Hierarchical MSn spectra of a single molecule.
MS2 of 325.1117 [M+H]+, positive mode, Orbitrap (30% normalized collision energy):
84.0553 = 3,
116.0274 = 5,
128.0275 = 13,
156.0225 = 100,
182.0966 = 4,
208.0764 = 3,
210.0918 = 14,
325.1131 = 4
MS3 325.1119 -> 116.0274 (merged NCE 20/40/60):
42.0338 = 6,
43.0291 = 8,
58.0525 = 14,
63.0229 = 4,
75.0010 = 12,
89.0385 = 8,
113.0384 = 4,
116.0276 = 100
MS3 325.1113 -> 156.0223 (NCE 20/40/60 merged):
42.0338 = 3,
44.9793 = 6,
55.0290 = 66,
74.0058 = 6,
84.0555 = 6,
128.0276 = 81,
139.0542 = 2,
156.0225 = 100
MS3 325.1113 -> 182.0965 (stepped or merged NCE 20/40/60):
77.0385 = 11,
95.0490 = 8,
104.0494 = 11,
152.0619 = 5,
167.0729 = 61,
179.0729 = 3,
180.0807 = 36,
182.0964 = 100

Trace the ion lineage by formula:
C17H17N4OS+ -(C14H11NO)-> C3H6N3S+
C17H17N4OS+ -(C12H11N)-> C5H6N3OS+
C17H17N4OS+ -(C4H5N3OS)-> C13H12N+
Formula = C17H16N4OS
Smiles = Cn1cnnc1SCC(=O)N(c1ccccc1)c1ccccc1
